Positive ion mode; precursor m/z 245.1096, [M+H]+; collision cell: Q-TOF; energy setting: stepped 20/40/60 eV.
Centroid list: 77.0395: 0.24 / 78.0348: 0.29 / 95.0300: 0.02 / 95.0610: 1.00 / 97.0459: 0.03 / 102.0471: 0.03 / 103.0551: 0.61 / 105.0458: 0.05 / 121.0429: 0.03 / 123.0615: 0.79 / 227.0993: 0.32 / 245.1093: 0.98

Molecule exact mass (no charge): 244.1012. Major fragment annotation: 227.0993 C14H12FN2+; 123.0615 C8H8F+. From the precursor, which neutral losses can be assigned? H2O (water) to 227.0993. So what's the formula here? C14H13FN2O. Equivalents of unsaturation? 9. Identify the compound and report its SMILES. c1ccnc(NC(=O)C(C)c2cccc(F)c2)c1.
